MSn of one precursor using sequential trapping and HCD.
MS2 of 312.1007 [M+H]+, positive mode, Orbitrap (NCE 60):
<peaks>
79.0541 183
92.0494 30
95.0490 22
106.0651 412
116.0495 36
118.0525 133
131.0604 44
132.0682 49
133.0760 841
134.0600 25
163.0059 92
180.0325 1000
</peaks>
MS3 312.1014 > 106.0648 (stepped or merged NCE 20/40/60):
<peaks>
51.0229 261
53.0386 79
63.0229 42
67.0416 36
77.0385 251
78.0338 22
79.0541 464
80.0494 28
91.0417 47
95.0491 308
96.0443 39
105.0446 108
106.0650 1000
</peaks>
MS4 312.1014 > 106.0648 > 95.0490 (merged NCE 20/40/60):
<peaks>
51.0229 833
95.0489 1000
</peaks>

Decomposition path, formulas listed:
C16H15ClN5+ -(C9H7ClN4)-> C7H8N+
{"formula": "C16H14ClN5", "smiles": "C1CC2c3cn[nH]c3CC1N2c1ncnc2ccc(Cl)cc12"}
